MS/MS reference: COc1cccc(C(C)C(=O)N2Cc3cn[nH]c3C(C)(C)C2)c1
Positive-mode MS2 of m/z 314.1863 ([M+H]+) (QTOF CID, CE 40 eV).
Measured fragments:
# Ion m/z | Relative intensity [%] | label
135.081 | 100.0 | C9H11O+
123.092 | 50.7 | C7H11N2+
105.070 | 21.7 | C8H9+
152.119 | 17.8 | C8H14N3+
83.061 | 11.7 | C4H7N2+
81.045 | 6.9 | C4H5N2+
120.058 | 5.3 | C6H6N3+
95.061 | 5.1 | C5H7N2+
103.054 | 4.7 | C8H7+
79.054 | 4.4 | C6H7+
77.039 | 3.0 | C6H5+
108.081 | 2.5 | C7H10N+
122.084 | 2.3 | C7H10N2+
150.103 | 2.3 | C8H12N3+
CCS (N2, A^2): 175.4
